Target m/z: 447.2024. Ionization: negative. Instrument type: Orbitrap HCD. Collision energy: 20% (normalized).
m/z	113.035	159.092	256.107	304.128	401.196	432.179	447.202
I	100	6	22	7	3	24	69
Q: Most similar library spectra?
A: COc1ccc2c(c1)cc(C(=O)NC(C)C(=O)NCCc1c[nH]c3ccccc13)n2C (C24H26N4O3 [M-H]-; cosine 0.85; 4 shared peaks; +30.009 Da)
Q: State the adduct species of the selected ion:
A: [M-H]-
Q: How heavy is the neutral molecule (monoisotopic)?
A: 448.2111
Q: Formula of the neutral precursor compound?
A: C25H28N4O4
Q: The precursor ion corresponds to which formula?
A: C25H27N4O4-
Q: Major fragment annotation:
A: 432.179 C24H24N4O4-, 401.196 C24H25N4O2-, 304.128 C15H18N3O4-, 256.107 C14H14N3O2-, 159.092 C10H11N2-, 113.035 C4H5N2O2-
Q: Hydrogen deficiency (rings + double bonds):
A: 14
Q: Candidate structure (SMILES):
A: COc1ccc(OC)c2c1cc(C(=O)NC(C)C(=O)NCCc1c[nH]c3ccccc13)n2C
